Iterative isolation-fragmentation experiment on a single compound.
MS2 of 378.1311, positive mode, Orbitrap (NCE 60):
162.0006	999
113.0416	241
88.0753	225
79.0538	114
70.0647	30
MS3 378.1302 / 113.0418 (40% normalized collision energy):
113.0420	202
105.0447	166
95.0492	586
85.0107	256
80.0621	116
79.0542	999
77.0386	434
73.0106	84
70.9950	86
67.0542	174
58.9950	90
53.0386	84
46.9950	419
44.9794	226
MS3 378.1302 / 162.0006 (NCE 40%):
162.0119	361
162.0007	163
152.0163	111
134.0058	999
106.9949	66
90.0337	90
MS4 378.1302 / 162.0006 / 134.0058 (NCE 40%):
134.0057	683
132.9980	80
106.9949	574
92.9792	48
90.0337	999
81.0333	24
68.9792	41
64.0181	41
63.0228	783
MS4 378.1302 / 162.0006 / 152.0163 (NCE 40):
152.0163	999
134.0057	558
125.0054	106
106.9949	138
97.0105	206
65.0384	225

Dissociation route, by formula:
C18H24N3O2S2+, minus C12H15N3O2S gives C6H9S+
C18H24N3O2S2+, minus C10H20N2OS gives C8H4NOS+, minus CO gives C7H4NS+
1. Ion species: [M+H]+
2. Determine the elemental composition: C18H23N3O2S2
3. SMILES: O=C(NCC1(N2CCOCC2)CCSCC1)c1ccc2ncsc2c1
